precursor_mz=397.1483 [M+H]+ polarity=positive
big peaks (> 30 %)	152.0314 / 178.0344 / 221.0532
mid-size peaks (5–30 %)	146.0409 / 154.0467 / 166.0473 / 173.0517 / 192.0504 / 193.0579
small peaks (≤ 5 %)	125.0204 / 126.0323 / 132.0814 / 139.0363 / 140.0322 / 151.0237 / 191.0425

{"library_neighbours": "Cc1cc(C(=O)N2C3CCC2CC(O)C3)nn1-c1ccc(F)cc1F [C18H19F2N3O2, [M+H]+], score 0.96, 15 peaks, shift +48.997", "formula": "C21H18F2N4O2", "smiles": "Cc1cc(C(=O)Nc2ccc3c(c2)C(=O)N(C)CC3)nn1-c1ccc(F)cc1F", "instrument": "Bruker timsTOF Pro 2", "collision_energy": "60 eV", "ccs": "202.6"}
